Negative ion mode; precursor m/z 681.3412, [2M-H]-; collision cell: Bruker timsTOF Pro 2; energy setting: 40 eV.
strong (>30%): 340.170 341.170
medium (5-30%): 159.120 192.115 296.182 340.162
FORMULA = C19H23N3O3
RDBE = 10
SMILES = Cn1cc(C(=O)N2CCC(C(CC(=O)O)c3ccccc3)CC2)cn1
NAME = 3-[1-(1-methyl-1H-pyrazole-4-carbonyl)piperidin-4-yl]-3-phenylpropanoic acid
